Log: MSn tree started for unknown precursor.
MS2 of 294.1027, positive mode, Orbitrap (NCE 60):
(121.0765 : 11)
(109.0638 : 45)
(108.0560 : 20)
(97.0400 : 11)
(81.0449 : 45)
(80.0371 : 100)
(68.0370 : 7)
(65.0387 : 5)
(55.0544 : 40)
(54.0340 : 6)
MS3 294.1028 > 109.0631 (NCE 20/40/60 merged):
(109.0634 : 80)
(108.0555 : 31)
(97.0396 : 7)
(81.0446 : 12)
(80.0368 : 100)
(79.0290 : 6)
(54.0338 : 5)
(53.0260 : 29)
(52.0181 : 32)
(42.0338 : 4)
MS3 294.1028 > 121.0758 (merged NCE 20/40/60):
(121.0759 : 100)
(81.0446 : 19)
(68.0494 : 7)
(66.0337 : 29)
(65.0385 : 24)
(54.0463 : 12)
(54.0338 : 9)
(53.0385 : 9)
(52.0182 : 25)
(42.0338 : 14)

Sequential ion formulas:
C12H16N5O2S+ -(C7H9N2O2S)-> C5H7N3+
C12H16N5O2S+ -(C5H7N3O2S)-> C7H9N2+
{"adduct": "[M+H]+", "formula": "C12H15N5O2S", "smiles": "CN(c1cnccn1)S(=O)(=O)c1cnn(C2CCC2)c1"}
